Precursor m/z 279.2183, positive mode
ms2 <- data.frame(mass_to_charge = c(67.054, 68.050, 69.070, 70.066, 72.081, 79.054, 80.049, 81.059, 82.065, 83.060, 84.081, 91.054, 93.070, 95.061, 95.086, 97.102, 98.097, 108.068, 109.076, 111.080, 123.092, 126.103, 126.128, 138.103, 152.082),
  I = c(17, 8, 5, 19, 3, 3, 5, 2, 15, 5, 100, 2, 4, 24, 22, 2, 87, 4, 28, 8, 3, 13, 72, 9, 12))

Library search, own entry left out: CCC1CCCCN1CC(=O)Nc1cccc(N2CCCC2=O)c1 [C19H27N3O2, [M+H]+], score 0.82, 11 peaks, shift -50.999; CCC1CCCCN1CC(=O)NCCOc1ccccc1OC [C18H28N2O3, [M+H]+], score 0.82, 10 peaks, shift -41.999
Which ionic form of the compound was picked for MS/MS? [M+H]+
Mass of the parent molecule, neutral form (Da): 278.2107
Identify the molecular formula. C15H26N4O
Which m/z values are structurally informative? 84.081 = tetrahydropyridinium (piperidine type)
Known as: 2-(2-ethylpiperidin-1-yl)-N-(1,3,5-trimethyl-1H-pyrazol-4-yl)acetamide
Structure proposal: CCC1CCCCN1CC(=O)Nc1c(C)nn(C)c1C
Which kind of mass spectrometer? Bruker timsTOF Pro 2
CE: 60 eV
CCS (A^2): 168.2
